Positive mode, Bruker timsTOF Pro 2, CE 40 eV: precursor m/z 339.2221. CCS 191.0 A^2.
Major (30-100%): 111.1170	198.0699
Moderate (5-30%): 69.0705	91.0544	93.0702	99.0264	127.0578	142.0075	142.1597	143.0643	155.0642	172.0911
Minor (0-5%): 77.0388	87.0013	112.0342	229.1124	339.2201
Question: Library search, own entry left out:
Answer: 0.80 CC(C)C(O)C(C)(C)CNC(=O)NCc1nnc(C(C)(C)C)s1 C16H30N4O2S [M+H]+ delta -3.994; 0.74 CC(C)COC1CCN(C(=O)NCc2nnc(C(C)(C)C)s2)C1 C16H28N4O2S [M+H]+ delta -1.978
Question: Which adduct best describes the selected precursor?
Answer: [M+H]+
Question: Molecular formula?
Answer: C17H30N4OS
Question: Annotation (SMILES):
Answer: CC(C1CCCCC1)N(C)C(=O)NCc1nnc(C(C)(C)C)s1
